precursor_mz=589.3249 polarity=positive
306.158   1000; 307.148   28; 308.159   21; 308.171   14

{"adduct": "[2M+Na]+", "formula": "C17H21N3O", "fragments": "306.158 C17H21N3NaO+", "instrument": "Bruker timsTOF Pro 2", "collision_energy": "40 eV", "ccs": "238.9"}
